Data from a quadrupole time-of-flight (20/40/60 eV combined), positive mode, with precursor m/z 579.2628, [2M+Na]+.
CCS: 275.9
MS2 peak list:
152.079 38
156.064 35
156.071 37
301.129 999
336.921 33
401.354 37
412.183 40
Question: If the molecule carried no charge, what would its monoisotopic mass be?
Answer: 278.1379
Question: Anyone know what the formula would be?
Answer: C13H18N4O3
Question: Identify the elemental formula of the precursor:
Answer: C26H36N8NaO6+
Question: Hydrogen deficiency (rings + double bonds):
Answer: 7
Question: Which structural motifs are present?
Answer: carboxylic acid, amide, pyrrolidine
Question: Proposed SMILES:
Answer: Cc1c(C(=O)N2CCC3(C(=O)O)CCCC23)nnn1C
